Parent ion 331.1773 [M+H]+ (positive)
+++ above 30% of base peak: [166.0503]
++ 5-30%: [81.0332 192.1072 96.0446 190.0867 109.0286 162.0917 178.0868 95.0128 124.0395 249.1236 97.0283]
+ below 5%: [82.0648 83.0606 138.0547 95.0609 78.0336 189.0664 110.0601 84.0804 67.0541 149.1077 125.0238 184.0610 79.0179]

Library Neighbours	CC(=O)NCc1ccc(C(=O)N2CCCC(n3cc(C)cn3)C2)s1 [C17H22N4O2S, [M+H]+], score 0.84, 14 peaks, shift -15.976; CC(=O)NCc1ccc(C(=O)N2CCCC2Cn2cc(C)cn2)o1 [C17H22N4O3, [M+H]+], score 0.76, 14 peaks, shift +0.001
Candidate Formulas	C17H22N4O3 (+2.5 ppm), C14H26ClF3N2O (+4.4 ppm), C12H23ClN8O (+5.1 ppm); 39 CHNOPSFCl formulas within 10 ppm
Formula	C17H22N4O3
Smiles	CC(=O)NCc1ccc(C(=O)N2CCCC(n3cc(C)cn3)C2)o1
Instrument	Bruker timsTOF Pro 2
Collision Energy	40 eV
Ccs	175.9
